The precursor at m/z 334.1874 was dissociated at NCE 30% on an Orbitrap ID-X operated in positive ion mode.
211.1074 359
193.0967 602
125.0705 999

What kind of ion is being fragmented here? [M+H]+. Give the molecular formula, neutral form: C16H23N5O3. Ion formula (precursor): C16H24N5O3+. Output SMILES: CC1=NNC(=O)C1CCNC(=O)c1nn(C)c2c1CC(C)OC2C.
